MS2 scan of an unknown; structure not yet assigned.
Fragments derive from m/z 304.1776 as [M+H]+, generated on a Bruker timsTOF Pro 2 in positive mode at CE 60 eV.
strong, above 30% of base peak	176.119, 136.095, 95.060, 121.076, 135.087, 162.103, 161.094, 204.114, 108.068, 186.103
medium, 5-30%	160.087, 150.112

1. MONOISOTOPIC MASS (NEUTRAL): 303.1695
2. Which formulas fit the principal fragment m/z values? 176.119 C10H14N3+, 121.076 C7H9N2+, 95.060 C5H7N2+
3. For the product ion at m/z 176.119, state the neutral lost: C5H8N2O2
4. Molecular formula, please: C15H21N5O2
5. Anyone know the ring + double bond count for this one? 8
6. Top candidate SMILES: Cc1noc(C2CC(O)CN2c2ccnc(C(C)(C)C)n2)n1
